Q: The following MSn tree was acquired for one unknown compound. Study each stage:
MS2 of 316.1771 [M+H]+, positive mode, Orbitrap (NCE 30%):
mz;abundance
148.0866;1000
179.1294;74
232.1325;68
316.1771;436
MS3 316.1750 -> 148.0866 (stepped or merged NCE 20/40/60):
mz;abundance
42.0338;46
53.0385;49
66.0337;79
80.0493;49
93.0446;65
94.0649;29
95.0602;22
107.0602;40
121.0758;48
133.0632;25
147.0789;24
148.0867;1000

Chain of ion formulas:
C16H22N5O2+ -(C8H12N2O2)-> C8H10N3+
1. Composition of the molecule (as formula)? C16H21N5O2
2. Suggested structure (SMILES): Cc1ccc(N2CC(N(C)C(=O)Cc3c(C)noc3C)C2)nn1
